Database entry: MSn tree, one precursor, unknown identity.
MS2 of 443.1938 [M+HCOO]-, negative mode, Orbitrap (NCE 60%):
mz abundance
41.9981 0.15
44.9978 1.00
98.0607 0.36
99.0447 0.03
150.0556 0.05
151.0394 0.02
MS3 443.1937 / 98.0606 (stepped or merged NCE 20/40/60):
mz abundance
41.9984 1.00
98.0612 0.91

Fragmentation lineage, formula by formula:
C22H27N4O6-, minus C17H19N3O5 gives C5H8NO-
1. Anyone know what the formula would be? C21H26N4O4
2. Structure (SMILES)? COc1cccc(C(=O)NCC(=O)N2CCCCC2c2nnc(C3CCC3)o2)c1
3. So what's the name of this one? N-{2-[2-(5-cyclobutyl-1,3,4-oxadiazol-2-yl)piperidin-1-yl]-2-oxoethyl}-3-methoxybenzamide
